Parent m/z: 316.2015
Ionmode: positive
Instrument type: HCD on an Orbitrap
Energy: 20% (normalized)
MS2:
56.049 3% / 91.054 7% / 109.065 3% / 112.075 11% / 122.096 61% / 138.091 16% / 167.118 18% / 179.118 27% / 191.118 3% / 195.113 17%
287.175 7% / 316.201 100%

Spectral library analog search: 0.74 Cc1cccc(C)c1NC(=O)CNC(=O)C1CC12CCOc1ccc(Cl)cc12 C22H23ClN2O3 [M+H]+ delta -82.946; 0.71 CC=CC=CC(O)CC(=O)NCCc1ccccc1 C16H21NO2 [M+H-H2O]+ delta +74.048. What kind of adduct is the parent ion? [M+H]+. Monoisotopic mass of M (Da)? 315.1947. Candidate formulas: C15H29ClF3N (+0.5 ppm), C13H26ClN7 (+1.3 ppm), C18H25N3O2 (-1.4 ppm), C13H28F3N3S (-4.4 ppm); 10 CHNOPSFCl formulas within 5 ppm. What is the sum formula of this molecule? C18H25N3O2. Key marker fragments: 91.054 = benzyl/tropylium. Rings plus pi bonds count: 8. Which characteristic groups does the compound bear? amide; secondary amine; benzene ring; piperidine. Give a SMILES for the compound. CN(Cc1ccccc1)C(=O)CNC(=O)C1CC12CCNCC2.
